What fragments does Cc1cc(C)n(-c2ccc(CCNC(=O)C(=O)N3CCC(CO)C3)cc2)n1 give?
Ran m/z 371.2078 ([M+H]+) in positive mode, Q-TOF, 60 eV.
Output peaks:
242.130 <68> = C14H16N3O+
199.124 <45> = C13H15N2+
186.116 <100> = C12H14N2+
185.108 <25> = C12H13N2+
171.092 <26> = C11H11N2+
158.097 <22>
144.081 <25>
143.073 <43>
CCS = 181.8
